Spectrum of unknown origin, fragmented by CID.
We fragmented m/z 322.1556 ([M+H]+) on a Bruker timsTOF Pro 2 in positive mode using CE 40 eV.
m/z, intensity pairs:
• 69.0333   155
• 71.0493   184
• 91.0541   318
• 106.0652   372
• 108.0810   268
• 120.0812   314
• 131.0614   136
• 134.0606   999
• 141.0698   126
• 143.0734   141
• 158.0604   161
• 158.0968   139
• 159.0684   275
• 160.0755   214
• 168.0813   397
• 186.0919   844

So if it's [M+H]+, the molecule itself is 322.1556 - 1.0073 = 321.1483 Da.
Candidate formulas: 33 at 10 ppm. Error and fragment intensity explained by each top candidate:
C16H20FN3O3 -1.7 ppm, 100%
C19H19N3O2 +1.9 ppm, 100%
C9H17F2N9O2 +3.1 ppm, 100%
C17H24NO3P -3.3 ppm, 100%
C12H16FN9O +6.7 ppm, 100%
Candidate C19H19N3O2 preferred (+1.9 ppm, RDBE 12); candidates such as C16H20FN3O3 achieve the same coverage only with more heteroatom kinds.
Peak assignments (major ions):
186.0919 C12H12NO+, loss of C7H8N2O
168.0813 C12H10N+, loss of C7H10N2O2
134.0606 C8H8NO+, loss of C11H12N2O
106.0652 C7H8N+, loss of C12H12N2O2
91.0541 C7H7+, loss of C12H13N3O2; benzyl/tropylium
Q: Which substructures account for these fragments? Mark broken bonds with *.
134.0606 *Cc1cccc(NC(*)=O)c1
106.0652 *Cc1cccc(N*)c1
91.0541 *Cc1cccc(*)c1
Formula C19H19N3O2 - structure O=C(Nc1cccc(Cn2cnc3ccccc32)c1)C1CCOC1.
